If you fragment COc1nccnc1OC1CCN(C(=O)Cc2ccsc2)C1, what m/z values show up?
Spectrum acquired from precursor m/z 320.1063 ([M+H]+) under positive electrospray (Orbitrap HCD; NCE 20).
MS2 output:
LARGE (>30%): 70.0648 [C4H8N+]	194.0632 [C10H12NOS+]
MEDIUM (5-30%): 127.0499 [C5H7N2O2+]	320.1059 [C15H18N3O3S+]
SMALL (<5%): 193.0771
